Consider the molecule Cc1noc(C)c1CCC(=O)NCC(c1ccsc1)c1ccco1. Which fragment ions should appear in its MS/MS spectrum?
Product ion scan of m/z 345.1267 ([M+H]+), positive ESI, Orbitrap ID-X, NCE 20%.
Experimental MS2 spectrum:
tall (>30%) at m/z 177.0369.
medium (5-30%) at m/z 169.0971 / 109.0105.
short (<5%) at m/z 345.1270 / 277.1012 / 152.0705 / 126.0370 / 110.0599.
